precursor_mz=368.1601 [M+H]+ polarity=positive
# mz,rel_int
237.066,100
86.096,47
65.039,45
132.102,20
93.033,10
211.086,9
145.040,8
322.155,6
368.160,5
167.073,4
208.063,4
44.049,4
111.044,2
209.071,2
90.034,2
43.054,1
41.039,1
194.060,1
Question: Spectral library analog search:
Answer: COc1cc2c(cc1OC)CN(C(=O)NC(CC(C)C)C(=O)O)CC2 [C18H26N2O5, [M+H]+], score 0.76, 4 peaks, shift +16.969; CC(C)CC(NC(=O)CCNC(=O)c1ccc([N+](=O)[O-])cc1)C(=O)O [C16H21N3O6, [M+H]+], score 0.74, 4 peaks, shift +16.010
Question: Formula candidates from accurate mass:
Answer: C10H19F2N9O4 (0.0 ppm), C20H21N3O4 (-1.0 ppm), C20H27ClFNS (-2.3 ppm); 38 CHNOPSFCl formulas within 5 ppm
Question: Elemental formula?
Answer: C20H21N3O4
Question: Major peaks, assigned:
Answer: 237.066 C14H9N2O2+; 86.096 C5H12N+; 65.039 C5H5+
Question: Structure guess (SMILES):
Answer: CC(C)CC(NC(=O)Nc1cccc(-c2nc3ccccc3o2)c1)C(=O)O
Question: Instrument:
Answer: Orbitrap ID-X, MSn scans merged into one pseudo-MS2
Question: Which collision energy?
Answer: NCE 20/30/40/60 merged
